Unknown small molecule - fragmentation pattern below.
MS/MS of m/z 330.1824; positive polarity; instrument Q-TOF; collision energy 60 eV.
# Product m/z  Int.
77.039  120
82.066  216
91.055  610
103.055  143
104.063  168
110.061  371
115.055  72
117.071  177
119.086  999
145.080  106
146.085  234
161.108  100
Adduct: [M+H]+
Neutral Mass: 329.1739
Precursor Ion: C18H24N3O3+
Fragments: 146.085 C9H10N2+, 119.086 C9H11+, 110.061 C6H8NO+, 91.055 C7H7+, 82.066 C5H8N+
Diagnostic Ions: 91.055 = benzyl/tropylium; 77.039 = phenyl
Formula: C18H23N3O3
Rdbe: 9
Groups: lactam, methoxy, benzene ring
Smiles: O(C)CCN1CC(c2nc(Cc3cc(C)ccc3C)no2)CC1=O
